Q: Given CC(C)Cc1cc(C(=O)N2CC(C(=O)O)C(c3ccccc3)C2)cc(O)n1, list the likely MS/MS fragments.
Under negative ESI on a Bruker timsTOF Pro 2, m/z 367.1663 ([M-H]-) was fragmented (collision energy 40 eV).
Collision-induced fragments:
DOMINANT (above 30% of base peak): 117.071 [C9H9-], 205.099 [C11H13N2O2-] | INTERMEDIATE (5-30%): 150.093 [C9H12NO-], 193.098 [C10H13N2O2-]
Ion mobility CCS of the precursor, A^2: 195.4
